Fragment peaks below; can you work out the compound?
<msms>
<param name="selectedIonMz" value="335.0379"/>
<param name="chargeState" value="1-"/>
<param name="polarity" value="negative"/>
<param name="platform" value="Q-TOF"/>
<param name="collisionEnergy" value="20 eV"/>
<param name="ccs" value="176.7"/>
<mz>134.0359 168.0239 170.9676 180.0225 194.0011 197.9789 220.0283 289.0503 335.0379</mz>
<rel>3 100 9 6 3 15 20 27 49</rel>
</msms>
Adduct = [M-H]-
Fragments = 289.0503 C13H10ClN4O2-, 197.9789 C8H5ClNOS-, 168.0239 C6H6N3OS-
Formula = C14H13ClN4O2S
Name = 3-(4-chlorobenzoyl)-N-(1H-pyrazol-4-yl)-1,3-thiazolidine-4-carboxamide
Smiles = O=C(Nc1cn[nH]c1)C1CSCN1C(=O)c1ccc(Cl)cc1
